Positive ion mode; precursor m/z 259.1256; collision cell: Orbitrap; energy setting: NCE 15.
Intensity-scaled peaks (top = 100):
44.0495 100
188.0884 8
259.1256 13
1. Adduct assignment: [M+H]+
2. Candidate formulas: C12H16F2N2O2 (+1.3 ppm), C14H20ClFO (-1.3 ppm), C15H18N2S (-2.9 ppm), C17H19Cl (+3.1 ppm), C9H17F3N2O3 (-3.1 ppm); 7 CHNOPSFCl formulas within 5 ppm
3. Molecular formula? C12H16F2N2O2
4. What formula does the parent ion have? C12H17F2N2O2+
5. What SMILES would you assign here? Cc1ccc(NC(=O)C(C)N)cc1OCC(F)F
